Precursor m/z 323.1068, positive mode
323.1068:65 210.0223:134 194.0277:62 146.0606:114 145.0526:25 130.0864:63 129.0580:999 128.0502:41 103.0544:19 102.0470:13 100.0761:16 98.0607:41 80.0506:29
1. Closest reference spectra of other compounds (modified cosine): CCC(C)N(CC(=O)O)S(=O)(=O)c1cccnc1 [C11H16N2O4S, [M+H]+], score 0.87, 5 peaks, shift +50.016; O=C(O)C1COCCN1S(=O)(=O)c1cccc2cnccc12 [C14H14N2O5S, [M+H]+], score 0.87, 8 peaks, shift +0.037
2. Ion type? [M+H]+
3. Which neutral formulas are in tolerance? C15H18N2O4S (+2.5 ppm), C17H20Cl2N2 (-2.6 ppm), C13H20F2N2OS2 (+3.1 ppm), C12H19F5O2S (-9.5 ppm); 70 CHNOPSFCl formulas within 10 ppm
4. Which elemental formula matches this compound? C15H18N2O4S
5. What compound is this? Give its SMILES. COC1CC(CO)N(S(=O)(=O)c2cccc3ncccc23)C1
6. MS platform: Bruker timsTOF Pro 2
7. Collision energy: 40 eV
8. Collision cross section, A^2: 171.0
